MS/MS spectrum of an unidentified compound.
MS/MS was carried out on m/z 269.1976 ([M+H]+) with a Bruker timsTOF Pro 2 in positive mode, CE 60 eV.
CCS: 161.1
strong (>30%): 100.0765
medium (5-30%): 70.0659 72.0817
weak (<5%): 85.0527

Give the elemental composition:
C13H24N4O2
What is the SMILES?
CCn1c(C)nnc1CN1CCOCC1CCOC
